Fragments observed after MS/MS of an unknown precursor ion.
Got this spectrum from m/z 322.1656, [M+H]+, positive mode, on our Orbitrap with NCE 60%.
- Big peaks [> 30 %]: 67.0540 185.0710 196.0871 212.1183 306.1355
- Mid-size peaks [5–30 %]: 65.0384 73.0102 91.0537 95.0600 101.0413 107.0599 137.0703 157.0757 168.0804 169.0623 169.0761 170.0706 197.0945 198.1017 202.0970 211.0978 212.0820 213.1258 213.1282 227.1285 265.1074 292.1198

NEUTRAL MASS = 321.1590
PRECURSOR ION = C18H20N5O+
FORMULA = C18H19N5O
RDBE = 12
GROUPS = aniline nitrogen; benzene ring; pyrimidine
SMILES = Cc1ccc(Oc2ccc(Nc3cc(C(C)C)ncn3)cc2)nn1
